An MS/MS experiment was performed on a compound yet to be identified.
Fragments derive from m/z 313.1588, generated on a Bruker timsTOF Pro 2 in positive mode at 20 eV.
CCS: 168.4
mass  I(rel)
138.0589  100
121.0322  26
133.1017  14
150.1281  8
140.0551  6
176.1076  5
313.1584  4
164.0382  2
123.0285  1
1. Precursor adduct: [M+H]+
2. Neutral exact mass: 312.1508
3. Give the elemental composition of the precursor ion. C15H25N2O3S+
4. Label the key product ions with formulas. 176.1076 C11H14NO+; 150.1281 C10H16N+; 138.0589 C4H12NO2S+; 133.1017 C10H13+; 121.0322 C4H9O2S+
5. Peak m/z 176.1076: C11H14NO+
6. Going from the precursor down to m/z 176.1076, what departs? C4H11NO2S
7. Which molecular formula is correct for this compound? C15H24N2O3S
8. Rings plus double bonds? 5
9. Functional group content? sulfone; urea; benzene ring
10. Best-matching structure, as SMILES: Cc1cc(C)cc(CCNC(=O)NCCCS(C)(=O)=O)c1
